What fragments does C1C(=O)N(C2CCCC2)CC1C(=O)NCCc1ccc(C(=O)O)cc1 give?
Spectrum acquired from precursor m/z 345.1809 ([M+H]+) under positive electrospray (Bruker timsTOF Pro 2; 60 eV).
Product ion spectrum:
69.070 | 4 (C5H9+)
77.039 | 32 (C6H5+)
84.045 | 4 (C4H6NO+)
96.081 | 8 (C6H10N+)
98.097 | 5 (C6H12N+)
103.055 | 100 (C8H7+)
105.070 | 9 (C8H9+)
131.049 | 95 (C9H7O+)
Ion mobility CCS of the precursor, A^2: 176.4
